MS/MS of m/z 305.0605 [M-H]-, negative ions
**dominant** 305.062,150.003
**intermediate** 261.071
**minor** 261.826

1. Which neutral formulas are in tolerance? C14H14N2O4S (+1.1 ppm), C12H16FO6P (+3.0 ppm), C18H6N6 (+7.8 ppm), C11H16Cl2N4O2 (+9.0 ppm); 72 CHNOPSFCl formulas within 10 ppm
2. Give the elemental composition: C14H14N2O4S
3. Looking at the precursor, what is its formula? C14H13N2O4S-
4. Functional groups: carboxylic acid; amide; piperidine; furan; thiazole
5. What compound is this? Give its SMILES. OC(=O)C1CCCN(C(=O)c2csc(-c3ccoc3)n2)C1
6. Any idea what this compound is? 1-[2-(furan-3-yl)-1,3-thiazole-4-carbonyl]piperidine-3-carboxylic acid
7. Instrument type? Bruker timsTOF Pro 2
8. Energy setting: 20 eV
9. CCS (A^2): 182.5
